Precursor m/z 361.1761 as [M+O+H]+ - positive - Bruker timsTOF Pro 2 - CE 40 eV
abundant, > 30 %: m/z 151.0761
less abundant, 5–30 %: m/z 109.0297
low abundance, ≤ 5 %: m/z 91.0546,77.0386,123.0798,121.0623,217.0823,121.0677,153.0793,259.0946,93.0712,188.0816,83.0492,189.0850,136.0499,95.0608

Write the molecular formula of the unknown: C19H24N2O4. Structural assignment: COc1cc(CN2CCC(NC(=O)c3coc(C)c3)C2)cc(OC)c1.
